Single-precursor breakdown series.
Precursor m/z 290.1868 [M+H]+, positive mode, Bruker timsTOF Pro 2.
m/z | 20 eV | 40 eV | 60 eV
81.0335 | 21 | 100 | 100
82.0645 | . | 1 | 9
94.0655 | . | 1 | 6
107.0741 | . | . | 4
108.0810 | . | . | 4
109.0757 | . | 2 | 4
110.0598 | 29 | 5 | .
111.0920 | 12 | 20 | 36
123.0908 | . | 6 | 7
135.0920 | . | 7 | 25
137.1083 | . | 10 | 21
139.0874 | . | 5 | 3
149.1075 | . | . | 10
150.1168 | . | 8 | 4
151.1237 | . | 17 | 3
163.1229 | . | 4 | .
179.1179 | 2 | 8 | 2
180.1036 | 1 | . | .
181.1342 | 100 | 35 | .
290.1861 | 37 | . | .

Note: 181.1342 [C10H17N2O+] is the top peak at low CE, replaced by 81.0335 [C5H5O+] once the energy is high.
{"fragments": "181.1342 C10H17N2O+, 151.1237 C9H15N2+, 149.1075 C9H13N2+, 137.1083 C8H13N2+, 135.0920 C8H11N2+, 111.0920 C6H11N2+, 110.0598 C6H8NO+, 81.0335 C5H5O+", "formula": "C16H23N3O2", "smiles": "Cc1nn(C)c(C)c1C1OCCC1CNCc1ccco1"}
